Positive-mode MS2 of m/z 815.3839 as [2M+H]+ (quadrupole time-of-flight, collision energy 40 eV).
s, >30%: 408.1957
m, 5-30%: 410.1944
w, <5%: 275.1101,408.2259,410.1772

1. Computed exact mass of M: 407.1879
2. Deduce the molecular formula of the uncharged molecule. C20H29N3O4S
3. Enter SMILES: N1(S(=O)(=O)CC)CCC(NC(=O)C2CC(=O)N(c3ccccc3CC)C2)CC1
